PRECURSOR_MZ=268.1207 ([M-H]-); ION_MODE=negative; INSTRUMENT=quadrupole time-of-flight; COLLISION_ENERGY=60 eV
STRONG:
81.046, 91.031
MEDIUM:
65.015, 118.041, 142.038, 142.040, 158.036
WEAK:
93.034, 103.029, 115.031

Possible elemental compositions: C6H17ClFN9 (+0.1 ppm), C14H15N5O (+1.2 ppm), C11H24FNOS2 (-1.3 ppm), C10H21ClFN3O2 (-9.9 ppm); 17 CHNOPSFCl formulas within 10 ppm
From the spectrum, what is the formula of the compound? C14H15N5O
Assign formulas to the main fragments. 158.036 C8H4N3O-, 142.040 C8H4N3-, 118.041 C6H4N3-, 103.029 C6H3N2-, 91.031 C5H3N2-, 81.046 C4H5N2-, 65.015 C3HN2-
Proposed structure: Cn1cc(C2OCCC2Nc2cc(C#N)ccn2)cn1
